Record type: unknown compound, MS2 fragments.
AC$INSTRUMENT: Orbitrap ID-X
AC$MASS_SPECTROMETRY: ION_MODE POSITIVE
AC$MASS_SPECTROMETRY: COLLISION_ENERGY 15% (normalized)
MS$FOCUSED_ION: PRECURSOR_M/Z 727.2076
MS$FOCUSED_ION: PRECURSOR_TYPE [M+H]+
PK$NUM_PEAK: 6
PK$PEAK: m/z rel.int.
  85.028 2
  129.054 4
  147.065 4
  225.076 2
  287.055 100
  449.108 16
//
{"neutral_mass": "726.2007", "precursor_ion": "C32H39O19+", "fragments": "449.108 C21H21O11+; 287.055 C15H11O6+; 147.065 C6H11O4+; 129.054 C6H9O3+", "formula": "C32H38O19", "name": "Camelliaside B", "smiles": "CC1OC(OCC2OC(Oc3c(-c4ccc(O)cc4)oc4cc(O)cc(O)c4c3=O)C(OC3OCC(O)C(O)C3O)C(O)C2O)C(O)C(O)C1O", "main_family": "Fabaceae"}
